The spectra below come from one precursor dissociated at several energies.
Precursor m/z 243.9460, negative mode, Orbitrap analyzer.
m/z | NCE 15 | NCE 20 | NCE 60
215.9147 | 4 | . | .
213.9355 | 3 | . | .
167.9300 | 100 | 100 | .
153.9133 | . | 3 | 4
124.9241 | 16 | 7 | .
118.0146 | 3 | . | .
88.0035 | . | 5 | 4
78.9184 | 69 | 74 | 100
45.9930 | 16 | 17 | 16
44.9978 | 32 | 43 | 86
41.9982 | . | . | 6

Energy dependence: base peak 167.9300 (C2H3BrNO3-) at low CE -> 78.9184 (Br-) at high CE.
{"adduct": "[M+HCOO]-", "formula": "C3H6BrNO4", "smiles": "O=[N+]([O-])C(Br)(CO)CO", "name": "bronopol"}
